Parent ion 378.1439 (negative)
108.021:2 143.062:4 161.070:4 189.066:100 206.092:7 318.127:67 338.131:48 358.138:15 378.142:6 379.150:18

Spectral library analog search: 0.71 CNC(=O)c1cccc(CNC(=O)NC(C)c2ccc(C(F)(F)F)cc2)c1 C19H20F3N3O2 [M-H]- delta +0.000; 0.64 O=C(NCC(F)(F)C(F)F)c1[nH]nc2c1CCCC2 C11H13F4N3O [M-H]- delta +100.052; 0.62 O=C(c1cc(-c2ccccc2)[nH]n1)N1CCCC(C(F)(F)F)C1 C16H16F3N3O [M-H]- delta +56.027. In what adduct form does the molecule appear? [M-H]-. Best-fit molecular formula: C19H20F3N3O2. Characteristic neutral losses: FH (hydrogen fluoride) to 358.138. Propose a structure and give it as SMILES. CNC(=O)c1ccc(CNC(=O)NC(C)c2ccc(C(F)(F)F)cc2)cc1. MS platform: Bruker timsTOF Pro 2. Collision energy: 20 eV. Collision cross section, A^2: 189.7.
